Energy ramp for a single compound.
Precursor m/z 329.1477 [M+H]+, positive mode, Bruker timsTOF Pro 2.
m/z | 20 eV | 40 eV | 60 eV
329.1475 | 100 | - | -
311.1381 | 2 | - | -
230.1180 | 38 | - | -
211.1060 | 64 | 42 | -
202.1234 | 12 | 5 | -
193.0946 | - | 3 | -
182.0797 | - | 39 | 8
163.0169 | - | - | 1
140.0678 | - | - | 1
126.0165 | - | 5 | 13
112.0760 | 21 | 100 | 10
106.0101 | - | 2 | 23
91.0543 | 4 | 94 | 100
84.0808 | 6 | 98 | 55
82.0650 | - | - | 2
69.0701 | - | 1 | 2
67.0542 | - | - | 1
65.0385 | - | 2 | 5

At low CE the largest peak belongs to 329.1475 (C16H20F3N2O2+); by high CE, 91.0543 (C7H7+) is largest.
Fragments	230.1180 C14H16NO2+; 211.1060 C8H14F3N2O+; 182.0797 C7H11F3NO+; 126.0165 C3H3F3NO+; 112.0760 C6H10NO+; 106.0101 C3H2F2NO+; 91.0543 C7H7+; 84.0808 C5H10N+
Formula	C16H19F3N2O2
Smiles	O=C(NCC(F)(F)F)C1CCCN(C(=O)Cc2ccccc2)C1
Name	1-(2-phenylacetyl)-N-(2,2,2-trifluoroethyl)piperidine-3-carboxamide
